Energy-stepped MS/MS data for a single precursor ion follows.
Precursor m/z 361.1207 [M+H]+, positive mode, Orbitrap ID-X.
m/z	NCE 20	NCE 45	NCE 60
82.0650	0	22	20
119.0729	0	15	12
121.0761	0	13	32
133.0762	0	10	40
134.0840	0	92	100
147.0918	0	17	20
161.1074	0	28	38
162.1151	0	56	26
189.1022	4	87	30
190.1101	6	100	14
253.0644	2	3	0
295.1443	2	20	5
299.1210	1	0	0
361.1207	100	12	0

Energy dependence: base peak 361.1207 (C18H21N2O4S+) at low CE -> 134.0840 (C8H10N2+) at high CE.
Assign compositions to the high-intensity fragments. 190.1101 C11H14N2O+, 189.1022 C11H13N2O+, 162.1151 C10H14N2+, 161.1074 C10H13N2+, 147.0918 C9H11N2+, 134.0840 C8H10N2+, 133.0762 C8H9N2+, 121.0761 C7H9N2+. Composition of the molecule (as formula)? C18H20N2O4S. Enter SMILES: COc1ccc(S(=O)(=O)Nc2cccc(N3CCCCC3=O)c2)cc1.
